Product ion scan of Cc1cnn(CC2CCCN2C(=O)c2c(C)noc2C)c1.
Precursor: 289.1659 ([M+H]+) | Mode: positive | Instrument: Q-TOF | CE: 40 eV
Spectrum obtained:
TALL, over 30% at m/z 82.0288 [C4H4NO+] / 124.0398 [C6H6NO2+] / 165.1029 [C9H13N2O+] / 207.1136 [C11H15N2O2+].
MEDIUM, 5 to 30% at m/z 80.0498 [C5H6N+] / 84.0808 [C5H10N+].
SHORT, up to 5% at m/z 137.0721 [C7H9N2O+] / 180.1026.
CCS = 168.5
